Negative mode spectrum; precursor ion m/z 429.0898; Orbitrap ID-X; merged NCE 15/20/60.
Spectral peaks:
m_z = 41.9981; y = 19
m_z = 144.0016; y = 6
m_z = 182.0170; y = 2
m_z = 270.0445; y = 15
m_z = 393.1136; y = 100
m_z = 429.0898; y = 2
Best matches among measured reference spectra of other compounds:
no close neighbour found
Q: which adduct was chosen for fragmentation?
[M+Cl]-
What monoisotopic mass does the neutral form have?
394.1208
Assigned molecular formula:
C18H20ClFN4O3
Fragment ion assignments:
393.1136 C18H19ClFN4O3-; 144.0016 C6H4ClFN-; 41.9981 CNO-
What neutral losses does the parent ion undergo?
ClH (hydrogen chloride) to 393.1136
Anyone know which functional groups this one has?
lactam, urea, benzene ring, aryl fluoride, aryl chloride
Compound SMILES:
O=C(NC1CC(=O)N(C2CC2)C1)NC1CCN(c2ccc(F)c(Cl)c2)C1=O
